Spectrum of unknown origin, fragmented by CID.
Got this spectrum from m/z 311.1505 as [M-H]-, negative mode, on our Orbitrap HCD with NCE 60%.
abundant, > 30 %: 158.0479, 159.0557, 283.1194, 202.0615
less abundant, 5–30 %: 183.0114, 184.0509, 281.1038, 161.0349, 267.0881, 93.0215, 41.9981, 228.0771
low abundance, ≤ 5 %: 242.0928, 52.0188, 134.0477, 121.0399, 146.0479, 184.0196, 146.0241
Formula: C17H20N4O2. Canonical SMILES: Cc1nc2cc(C(=O)NC3CCNC34CCC4)ccc2c(=O)[nH]1.
